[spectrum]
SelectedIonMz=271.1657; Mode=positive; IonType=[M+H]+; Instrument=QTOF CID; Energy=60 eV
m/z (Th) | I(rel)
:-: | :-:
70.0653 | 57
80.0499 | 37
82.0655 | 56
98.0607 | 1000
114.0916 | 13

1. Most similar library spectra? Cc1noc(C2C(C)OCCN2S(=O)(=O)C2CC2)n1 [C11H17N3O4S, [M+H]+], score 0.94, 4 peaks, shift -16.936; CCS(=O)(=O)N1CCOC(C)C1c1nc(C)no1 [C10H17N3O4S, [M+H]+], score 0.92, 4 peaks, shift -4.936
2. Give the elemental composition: C13H22N2O4
3. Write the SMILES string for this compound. COCC1CC(OC)CN1C(=O)C1CCC(=O)N1C
